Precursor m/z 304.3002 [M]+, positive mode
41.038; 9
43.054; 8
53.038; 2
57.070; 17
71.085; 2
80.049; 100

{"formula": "C21H38N+", "class": "Pyridines and derivatives / Pyridinium derivatives", "name": "Cetylpyridinium", "smiles": "CCCCCCCCCCCCCCCC[n+]1ccccc1", "instrument": "Orbitrap ID-X", "collision_energy": "60% (normalized)"}
